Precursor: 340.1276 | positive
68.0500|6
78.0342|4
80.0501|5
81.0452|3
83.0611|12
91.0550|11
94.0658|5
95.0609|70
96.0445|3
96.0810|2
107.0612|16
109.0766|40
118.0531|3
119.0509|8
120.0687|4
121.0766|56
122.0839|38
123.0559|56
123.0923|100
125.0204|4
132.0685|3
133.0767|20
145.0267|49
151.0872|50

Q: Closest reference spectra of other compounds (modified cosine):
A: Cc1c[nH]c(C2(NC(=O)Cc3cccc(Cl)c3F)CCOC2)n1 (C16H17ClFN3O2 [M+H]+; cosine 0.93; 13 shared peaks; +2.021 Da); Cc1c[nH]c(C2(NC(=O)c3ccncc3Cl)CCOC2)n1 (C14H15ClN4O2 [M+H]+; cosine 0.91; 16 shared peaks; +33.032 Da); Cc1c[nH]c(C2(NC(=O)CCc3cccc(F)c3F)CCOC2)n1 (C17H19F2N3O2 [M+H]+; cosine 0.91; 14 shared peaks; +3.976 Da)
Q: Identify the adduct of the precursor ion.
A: [M+H]+
Q: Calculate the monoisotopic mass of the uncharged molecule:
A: 339.1195
Q: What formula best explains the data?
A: C16H16F3N3O2
Q: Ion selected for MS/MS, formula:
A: C16H17F3N3O2+
Q: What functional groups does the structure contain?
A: amide, benzene ring, imidazole, aryl fluoride
Q: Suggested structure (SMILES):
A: Cc1c[nH]c(C2(NC(=O)Cc3cc(F)c(F)cc3F)CCOC2)n1
Q: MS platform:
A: Bruker timsTOF Pro 2
Q: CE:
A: 60 eV
Q: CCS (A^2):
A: 175.2
